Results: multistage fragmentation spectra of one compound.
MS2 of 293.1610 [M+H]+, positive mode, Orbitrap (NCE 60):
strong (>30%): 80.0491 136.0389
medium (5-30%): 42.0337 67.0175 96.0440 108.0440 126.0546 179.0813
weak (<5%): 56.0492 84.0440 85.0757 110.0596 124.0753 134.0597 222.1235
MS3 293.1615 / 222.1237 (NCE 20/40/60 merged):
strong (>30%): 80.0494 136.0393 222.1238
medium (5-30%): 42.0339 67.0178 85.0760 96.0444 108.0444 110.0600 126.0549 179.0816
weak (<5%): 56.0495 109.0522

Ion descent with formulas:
C14H21N4O3+, minus C3H5NO gives C11H16N3O2+
{"formula": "C14H20N4O3", "smiles": "c1c(C(=O)N2CCN(C(=O)NCC)CC2)ccn(C)c1=O"}
